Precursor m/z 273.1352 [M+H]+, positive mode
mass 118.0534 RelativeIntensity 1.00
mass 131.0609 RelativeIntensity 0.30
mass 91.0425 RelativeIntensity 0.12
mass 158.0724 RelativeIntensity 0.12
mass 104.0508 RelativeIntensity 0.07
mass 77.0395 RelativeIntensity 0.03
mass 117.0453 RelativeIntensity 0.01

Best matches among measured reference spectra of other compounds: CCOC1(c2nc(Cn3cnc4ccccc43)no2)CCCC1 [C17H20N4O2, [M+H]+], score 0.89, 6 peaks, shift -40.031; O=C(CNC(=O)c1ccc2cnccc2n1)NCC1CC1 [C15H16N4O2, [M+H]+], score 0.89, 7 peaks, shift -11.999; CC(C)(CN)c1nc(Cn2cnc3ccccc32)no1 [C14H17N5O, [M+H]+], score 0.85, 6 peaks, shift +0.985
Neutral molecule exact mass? 272.1273
Candidate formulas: C14H16N4O2 (+2.2 ppm), C6H21ClN8S (-7.0 ppm), C13H20O6 (+7.1 ppm); 19 CHNOPSFCl formulas within 10 ppm
Molecular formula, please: C14H16N4O2
Best-matching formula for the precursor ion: C14H17N4O2+
Which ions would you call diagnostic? 77.0395 = phenyl
Structure, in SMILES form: COC(C)(C)c1nc(Cn2cnc3ccccc32)no1
Which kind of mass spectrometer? Bruker timsTOF Pro 2
CE: 60 eV
CCS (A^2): 166.7
